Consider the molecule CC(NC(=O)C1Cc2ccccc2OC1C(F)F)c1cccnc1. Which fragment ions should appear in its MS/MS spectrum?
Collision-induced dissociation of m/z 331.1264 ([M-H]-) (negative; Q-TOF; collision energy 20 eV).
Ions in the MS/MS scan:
<peaks>
143.0502 : 100.0%
311.1208 : 78.1%
291.1144 : 45.8%
251.1196 : 18.0%
185.0484 : 9.7%
147.0555 : 8.1%
331.1255 : 5.1%
163.0553 : 3.5%
147.0444 : 3.5%
</peaks>
Ion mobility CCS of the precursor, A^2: 177.1
